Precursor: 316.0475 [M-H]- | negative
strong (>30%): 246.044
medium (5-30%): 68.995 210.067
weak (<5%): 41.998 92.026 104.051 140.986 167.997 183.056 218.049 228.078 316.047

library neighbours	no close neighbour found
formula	C13H11ClF3N3O
fragments	246.044 C12H9ClN3O-; 210.067 C12H8N3O-; 68.995 CF3-
smiles	OC(CNc1ncc(Cl)cn1)(c1ccccc1)C(F)(F)F
instrument	Orbitrap ID-X, MSn scans merged into one pseudo-MS2
collision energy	NCE 15/20/40/60 merged
